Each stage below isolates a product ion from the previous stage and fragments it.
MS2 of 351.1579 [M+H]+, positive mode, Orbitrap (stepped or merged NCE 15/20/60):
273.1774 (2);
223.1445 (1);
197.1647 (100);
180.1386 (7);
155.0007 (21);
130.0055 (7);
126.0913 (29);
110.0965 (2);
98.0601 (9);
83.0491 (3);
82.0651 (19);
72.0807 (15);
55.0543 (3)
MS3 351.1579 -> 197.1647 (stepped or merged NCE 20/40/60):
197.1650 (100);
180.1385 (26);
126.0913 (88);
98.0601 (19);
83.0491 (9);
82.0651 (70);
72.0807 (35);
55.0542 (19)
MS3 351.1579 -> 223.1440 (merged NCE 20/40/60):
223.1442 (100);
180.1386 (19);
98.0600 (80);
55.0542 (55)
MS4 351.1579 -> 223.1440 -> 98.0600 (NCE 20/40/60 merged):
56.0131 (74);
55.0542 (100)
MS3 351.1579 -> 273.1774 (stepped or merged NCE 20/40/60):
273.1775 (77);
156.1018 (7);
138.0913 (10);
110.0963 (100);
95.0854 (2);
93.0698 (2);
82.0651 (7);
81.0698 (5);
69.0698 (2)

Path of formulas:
C17H24ClN4O2+ -(C6H3ClN2O)-> C11H21N2O+
C17H24ClN4O2+ -(C5H5ClN2)-> C12H19N2O2+ -(C7H11NO)-> C5H8NO+
FORMULA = C17H23ClN4O2
SMILES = O=C(CC1CCN(C(=O)Nc2cc(Cl)ccn2)CC1)N1CCCC1
